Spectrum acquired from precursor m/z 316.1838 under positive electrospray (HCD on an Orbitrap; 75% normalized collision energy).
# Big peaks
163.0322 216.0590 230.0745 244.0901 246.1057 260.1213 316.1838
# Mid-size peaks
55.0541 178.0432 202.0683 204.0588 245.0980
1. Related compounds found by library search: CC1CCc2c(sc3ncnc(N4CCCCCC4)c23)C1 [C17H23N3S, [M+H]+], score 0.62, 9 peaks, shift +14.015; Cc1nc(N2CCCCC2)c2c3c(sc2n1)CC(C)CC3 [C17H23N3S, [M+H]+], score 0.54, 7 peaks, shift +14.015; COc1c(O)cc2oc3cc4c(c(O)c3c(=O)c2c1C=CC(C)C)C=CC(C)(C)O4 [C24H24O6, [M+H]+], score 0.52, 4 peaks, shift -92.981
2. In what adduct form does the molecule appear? [M+H]+
3. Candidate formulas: C16H27FNO2P (+0.6 ppm), C18H25N3S (-1.3 ppm), C15H26FN3OS (-4.9 ppm); 13 CHNOPSFCl formulas within 5 ppm
4. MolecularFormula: C18H25N3S
5. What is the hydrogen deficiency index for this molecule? 8
6. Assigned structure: C1CN(c2ncnc3sc4c(c23)CCC(CC)C4)CCC1C
